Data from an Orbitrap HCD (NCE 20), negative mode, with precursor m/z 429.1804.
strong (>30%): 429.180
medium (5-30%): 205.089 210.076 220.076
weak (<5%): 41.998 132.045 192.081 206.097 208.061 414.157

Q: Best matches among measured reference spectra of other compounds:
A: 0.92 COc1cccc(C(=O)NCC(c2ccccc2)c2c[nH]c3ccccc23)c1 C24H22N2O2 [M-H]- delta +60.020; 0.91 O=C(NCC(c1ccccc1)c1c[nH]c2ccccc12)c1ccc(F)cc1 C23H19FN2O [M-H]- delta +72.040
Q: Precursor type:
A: [M-H]-
Q: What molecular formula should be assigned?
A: C26H26N2O4
Q: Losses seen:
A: CH3 (a methyl radical) to 414.157
Q: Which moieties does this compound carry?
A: amide; methoxy; benzene ring; indole
Q: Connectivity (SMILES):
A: COc1cc(C(=O)NCC(c2ccccc2)c2c[nH]c3ccccc23)cc(OC)c1OC
